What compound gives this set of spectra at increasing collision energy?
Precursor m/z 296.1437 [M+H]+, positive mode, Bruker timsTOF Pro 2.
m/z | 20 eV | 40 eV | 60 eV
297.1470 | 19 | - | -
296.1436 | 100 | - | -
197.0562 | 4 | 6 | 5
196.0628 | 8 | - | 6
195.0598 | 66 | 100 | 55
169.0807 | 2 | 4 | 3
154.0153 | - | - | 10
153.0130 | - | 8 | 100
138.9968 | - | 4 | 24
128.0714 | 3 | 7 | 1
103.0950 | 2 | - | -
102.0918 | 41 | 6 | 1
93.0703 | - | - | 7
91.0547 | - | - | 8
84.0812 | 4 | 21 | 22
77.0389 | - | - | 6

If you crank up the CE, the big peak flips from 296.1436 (C14H22N3O2S+) to 153.0130 (C6H5N2OS+).
Annotate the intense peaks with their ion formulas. 195.0598 C9H11N2OS+; 153.0130 C6H5N2OS+; 138.9968 C5H3N2OS+; 102.0918 C5H12NO+; 84.0812 C5H10N+
Candidate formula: C14H21N3O2S
Assigned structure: CC1CCc2nc(NC(=O)N3CCC(O)CC3)sc2C1
